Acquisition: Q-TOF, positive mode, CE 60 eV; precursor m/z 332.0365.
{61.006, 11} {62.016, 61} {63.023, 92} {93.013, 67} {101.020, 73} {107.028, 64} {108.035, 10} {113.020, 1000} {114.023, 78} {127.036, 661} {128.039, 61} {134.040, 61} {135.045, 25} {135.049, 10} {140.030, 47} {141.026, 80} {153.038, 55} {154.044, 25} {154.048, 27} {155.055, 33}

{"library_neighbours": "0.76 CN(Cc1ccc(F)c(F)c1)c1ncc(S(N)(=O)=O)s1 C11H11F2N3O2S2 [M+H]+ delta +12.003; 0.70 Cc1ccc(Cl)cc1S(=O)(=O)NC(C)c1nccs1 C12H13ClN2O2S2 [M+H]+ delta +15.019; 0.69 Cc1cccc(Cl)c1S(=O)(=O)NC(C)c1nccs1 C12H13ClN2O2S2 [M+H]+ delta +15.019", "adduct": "[M+H-NH3]+", "formula": "C14H12F4N2O2S", "smiles": "NC(CNS(=O)(=O)c1cccc(F)c1F)c1ccc(F)cc1F"}
